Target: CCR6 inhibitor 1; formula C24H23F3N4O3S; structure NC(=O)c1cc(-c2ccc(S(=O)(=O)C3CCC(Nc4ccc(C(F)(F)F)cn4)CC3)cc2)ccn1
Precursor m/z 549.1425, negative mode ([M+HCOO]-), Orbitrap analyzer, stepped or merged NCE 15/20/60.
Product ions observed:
[503.1349, 1.00] [C24H22F3N4O3S-];[261.0330, 0.95];[213.0662, 0.57];[197.0713, 0.33];[170.0607, 0.14];[439.1736, 0.08];[44.9979, 0.07];[161.0329, 0.03];[549.1408, 0.02]
